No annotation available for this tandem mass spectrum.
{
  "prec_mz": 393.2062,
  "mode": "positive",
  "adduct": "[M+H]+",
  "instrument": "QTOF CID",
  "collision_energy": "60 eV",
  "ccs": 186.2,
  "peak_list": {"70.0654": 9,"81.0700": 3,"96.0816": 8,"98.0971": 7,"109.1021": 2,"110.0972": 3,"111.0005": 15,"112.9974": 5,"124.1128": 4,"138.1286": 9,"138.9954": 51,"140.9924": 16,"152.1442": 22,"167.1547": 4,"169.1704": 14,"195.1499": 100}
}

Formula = C20H29ClN4O2
Smiles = CN1CCC(C2CCN(C(=O)NCCNC(=O)c3ccc(Cl)cc3)C2)CC1
Name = 4-chloro-N-(2-{[3-(1-methylpiperidin-4-yl)pyrrolidine-1-carbonyl]amino}ethyl)benzamide
